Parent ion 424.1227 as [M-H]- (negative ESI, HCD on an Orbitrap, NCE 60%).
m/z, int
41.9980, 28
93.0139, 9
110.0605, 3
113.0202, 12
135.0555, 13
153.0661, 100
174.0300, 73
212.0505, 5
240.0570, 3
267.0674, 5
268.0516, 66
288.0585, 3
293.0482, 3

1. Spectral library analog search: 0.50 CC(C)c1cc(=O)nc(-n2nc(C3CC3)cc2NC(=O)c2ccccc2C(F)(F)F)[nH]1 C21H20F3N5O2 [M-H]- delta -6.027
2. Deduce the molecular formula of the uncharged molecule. C21H17F2N5O3
3. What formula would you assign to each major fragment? 288.0585 C14H8F2N3O2-; 113.0202 C6H3F2-; 93.0139 C6H2F-; 41.9980 CNO-
4. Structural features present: amide, benzene ring, furan, pyrazole, pyrimidine, aryl fluoride
5. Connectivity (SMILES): CC(C)c1cc(=O)nc(-n2nc(-c3ccco3)cc2NC(=O)c2ccc(F)cc2F)[nH]1
